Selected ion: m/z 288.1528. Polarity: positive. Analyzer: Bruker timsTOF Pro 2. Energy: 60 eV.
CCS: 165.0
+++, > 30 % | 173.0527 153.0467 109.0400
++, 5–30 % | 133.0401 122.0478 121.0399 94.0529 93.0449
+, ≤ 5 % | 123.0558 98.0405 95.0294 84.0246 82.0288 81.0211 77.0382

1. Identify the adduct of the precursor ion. [M+H]+
2. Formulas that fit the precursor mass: C10H20F3N3O3 (-0.5 ppm), C14H23FNO2P (+1.7 ppm), C13H19F2N3O2 (+3.4 ppm), C13H22FN3OS (-4.3 ppm), C8H17F4N7 (-9.2 ppm); 17 CHNOPSFCl formulas within 10 ppm
3. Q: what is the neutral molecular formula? C13H19F2N3O2
4. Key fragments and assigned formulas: 173.0527 C7H7F2N2O+, 133.0401 C7H5N2O+, 122.0478 C6H6N2O+, 121.0399 C6H5N2O+, 109.0400 C5H5N2O+, 94.0529 C5H6N2+, 93.0449 C5H5N2+, 82.0288 C4H4NO+
5. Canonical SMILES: Cc1nn(CC(F)F)cc1C(=O)N(C)C1CCCC1O
